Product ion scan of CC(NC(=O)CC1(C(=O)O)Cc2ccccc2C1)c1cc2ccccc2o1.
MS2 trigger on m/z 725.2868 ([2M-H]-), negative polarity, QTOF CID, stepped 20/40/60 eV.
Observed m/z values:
160.0771:4 316.1349:4 318.1513:6 344.1291:28 362.1402:100
